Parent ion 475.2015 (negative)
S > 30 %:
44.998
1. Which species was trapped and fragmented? [M+HCOO]-
2. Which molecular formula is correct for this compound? C22H30N4O3S
3. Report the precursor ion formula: C23H31N4O5S-
4. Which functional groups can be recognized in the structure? amide; sulfonamide; benzene ring; piperidine; pyrazole
5. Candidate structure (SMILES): C(c1ccc(C(=O)NCC2CC2)cc1)n1nc(C)c(S(=O)(=O)N2CCCCC2)c1C
6. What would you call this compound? N-(CYCLOPROPYLMETHYL)-4-{[3,5-DIMETHYL-4-(PIPERIDINE-1-SULFONYL)-1H-PYRAZOL-1-YL]METHYL}BENZAMIDE
7. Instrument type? Orbitrap ID-X
8. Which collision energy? NCE 15
